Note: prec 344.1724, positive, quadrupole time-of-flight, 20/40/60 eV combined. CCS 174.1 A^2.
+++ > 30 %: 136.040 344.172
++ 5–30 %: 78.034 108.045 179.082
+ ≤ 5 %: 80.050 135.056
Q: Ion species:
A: [M+H]+
Q: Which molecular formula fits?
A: C17H21N5O3
Q: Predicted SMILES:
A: COc1cc(C)nc(N2CCN(C(=O)c3cccn(C)c3=O)CC2)n1
